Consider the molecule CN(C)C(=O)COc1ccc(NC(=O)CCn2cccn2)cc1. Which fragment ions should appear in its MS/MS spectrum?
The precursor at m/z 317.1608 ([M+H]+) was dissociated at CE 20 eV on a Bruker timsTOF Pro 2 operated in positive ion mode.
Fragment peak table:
69.0450, 2 [C3H5N2+];
123.0559, 100 [C6H7N2O+];
163.0632, 4;
176.0712, 8 [C10H10NO2+];
204.0667, 3 [C11H10NO3+];
231.1136, 7 [C13H15N2O2+];
249.1241, 96 [C13H17N2O3+];
317.1608, 12 [C16H21N4O3+]
CCS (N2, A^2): 182.5
